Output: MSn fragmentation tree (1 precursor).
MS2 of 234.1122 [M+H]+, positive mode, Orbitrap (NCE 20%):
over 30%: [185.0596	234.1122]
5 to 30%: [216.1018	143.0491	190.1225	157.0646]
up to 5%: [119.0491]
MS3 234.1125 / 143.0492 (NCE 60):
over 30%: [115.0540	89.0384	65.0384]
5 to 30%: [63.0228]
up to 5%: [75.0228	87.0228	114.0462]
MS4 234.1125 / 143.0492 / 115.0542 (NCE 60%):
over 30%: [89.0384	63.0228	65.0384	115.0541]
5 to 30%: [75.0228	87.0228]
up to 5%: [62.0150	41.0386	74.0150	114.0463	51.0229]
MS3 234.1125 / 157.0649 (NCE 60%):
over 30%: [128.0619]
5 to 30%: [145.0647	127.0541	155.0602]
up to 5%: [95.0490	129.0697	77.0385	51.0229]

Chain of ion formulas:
C13H16NO3+, minus C3H9NO2 gives C10H7O+, minus CO gives C9H7+
C13H16NO3+, minus C2H7NO2 gives C11H9O+
Question: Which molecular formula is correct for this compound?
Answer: C13H15NO3
Question: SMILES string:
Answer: CN1C(=O)CCC(C(=O)O)C1c1ccccc1
